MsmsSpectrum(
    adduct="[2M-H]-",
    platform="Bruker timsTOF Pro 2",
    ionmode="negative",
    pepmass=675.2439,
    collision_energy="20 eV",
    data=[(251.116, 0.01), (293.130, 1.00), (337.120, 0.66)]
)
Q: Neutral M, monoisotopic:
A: 338.1267
Q: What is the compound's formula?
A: C19H18N2O4
Q: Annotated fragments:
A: 337.120 C19H17N2O4-, 293.130 C18H17N2O2-
Q: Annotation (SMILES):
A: CC(=O)N1c2ccccc2CC1C(=O)NC(C(=O)O)c1ccccc1
